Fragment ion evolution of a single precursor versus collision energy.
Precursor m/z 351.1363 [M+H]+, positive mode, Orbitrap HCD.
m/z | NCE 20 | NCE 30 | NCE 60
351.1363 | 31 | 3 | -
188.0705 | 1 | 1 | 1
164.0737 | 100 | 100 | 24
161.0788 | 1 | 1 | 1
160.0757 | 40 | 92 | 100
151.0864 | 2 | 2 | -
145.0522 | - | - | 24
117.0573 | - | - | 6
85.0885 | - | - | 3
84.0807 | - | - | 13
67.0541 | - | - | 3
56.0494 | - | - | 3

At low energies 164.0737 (C6H14NO2S+) dominates the spectrum; 160.0757 (C10H10NO+) does so at high energies.
fragments: 164.0737 C6H14NO2S+, 160.0757 C10H10NO+, 145.0522 C9H7NO+, 84.0807 C5H10N+
formula: C17H22N2O4S
smiles: COc1ccc2[nH]cc(CC(=O)N3CCC(CS(C)(=O)=O)C3)c2c1
